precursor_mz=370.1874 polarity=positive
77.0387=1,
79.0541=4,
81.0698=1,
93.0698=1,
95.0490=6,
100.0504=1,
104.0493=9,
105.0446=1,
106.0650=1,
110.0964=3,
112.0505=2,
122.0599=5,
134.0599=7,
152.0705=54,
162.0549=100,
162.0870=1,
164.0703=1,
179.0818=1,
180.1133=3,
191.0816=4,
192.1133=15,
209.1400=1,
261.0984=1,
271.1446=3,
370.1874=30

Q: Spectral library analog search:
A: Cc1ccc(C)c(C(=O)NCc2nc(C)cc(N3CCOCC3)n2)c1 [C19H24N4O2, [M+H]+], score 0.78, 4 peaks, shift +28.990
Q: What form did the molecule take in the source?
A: [M+H]+
Q: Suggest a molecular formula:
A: C19H23N5O3
Q: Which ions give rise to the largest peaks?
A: 192.1133 C10H14N3O+; 162.0549 C9H8NO2+; 104.0493 C7H6N+
Q: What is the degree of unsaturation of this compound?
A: 11
Q: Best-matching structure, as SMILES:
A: Cn1c(C2C(C3CC3)CCN2C(=O)c2cnc3c(c2)CCOC3)n[nH]c1=O
Q: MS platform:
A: Orbitrap ID-X
Q: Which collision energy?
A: NCE 20/30/60 merged
